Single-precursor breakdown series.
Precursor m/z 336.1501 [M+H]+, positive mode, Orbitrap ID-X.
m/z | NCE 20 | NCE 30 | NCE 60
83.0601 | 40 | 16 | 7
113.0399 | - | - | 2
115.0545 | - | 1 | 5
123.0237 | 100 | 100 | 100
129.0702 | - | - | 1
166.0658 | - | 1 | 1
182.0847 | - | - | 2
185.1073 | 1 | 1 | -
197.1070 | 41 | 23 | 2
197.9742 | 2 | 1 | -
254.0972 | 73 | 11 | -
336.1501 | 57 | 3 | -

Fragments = 254.0972 C16H13FNO+, 197.1070 C13H13N2+, 123.0237 C7H4FO+, 83.0601 C4H7N2+
Formula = C20H18FN3O
Smiles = Cn1cc(C2CN(C(=O)c3ccccc3F)Cc3ccccc32)cn1
